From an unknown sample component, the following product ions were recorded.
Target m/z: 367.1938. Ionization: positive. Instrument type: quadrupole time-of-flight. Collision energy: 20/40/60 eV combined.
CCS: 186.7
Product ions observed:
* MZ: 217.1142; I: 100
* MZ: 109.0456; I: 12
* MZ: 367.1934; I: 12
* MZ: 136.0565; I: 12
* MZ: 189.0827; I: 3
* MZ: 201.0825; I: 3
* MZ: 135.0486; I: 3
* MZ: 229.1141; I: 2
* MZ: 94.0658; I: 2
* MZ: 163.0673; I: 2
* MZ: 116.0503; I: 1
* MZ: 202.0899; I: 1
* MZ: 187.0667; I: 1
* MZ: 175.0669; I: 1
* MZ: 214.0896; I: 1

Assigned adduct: [M+H]+. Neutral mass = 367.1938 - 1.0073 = 366.1865 Da.
55 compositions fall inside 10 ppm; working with C21H23FN4O (+2.6 ppm; RDBE 12).
Annotated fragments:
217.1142 C13H14FN2+, loss of C8H10N2O
109.0456 C7H6F+, loss of C14H18N4O; fluorobenzyl
Here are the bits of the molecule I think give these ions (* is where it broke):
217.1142 *C(c1nccn1-c1ccc(F)cc1)C(*)(C)C
The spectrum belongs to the C21H23FN4O compound CC1CC(C#N)(C(=O)N2CC(C)(C)C2c2nccn2-c2ccc(F)cc2)C1.
